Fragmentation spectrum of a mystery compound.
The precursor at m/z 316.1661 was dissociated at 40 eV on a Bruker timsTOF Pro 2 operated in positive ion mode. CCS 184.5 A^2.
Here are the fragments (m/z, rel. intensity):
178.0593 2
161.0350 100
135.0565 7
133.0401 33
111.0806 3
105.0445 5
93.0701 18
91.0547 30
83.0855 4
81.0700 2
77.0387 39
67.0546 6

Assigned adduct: [M+H]+. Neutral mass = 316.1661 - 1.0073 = 315.1588 Da.
34 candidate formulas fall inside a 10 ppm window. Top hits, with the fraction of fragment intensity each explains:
C10H21N9OS -0.5 ppm, 99%
C17H21N3O3 +1.7 ppm, 99%
C15H26NO4P -3.6 ppm, 97%
C16H26ClNO3 -4.1 ppm, 97%
C12H22ClN7O +4.4 ppm, 87%
Tied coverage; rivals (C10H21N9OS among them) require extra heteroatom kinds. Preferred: C17H21N3O3, +1.7 ppm, RDBE 9.
Subformula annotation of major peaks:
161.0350 C8H5N2O2+, loss of C9H17NO
135.0565 C7H7N2O+, loss of C10H15NO2
133.0401 C7H5N2O+, loss of C10H17NO2
93.0701 C7H9+, loss of C10H13N3O3
91.0547 C7H7+, loss of C10H15N3O3
77.0387 C6H5+, loss of C11H17N3O3; phenyl
67.0546 C5H7+, loss of C12H15N3O3
Suggested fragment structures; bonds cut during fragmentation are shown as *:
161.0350 *C(=O)c1ccc2[nH]c(=O)[nH]c2c1
135.0565 *c1ccc2[nH]c(=O)[nH]c2c1
133.0401 *c1ccc2[nH]c(=O)[nH]c2c1
93.0701 *C1CC(*)C12CCC2
What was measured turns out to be CCOC1CC(NC(=O)c2ccc3[nH]c(=O)[nH]c3c2)C12CCC2, i.e. C17H21N3O3.
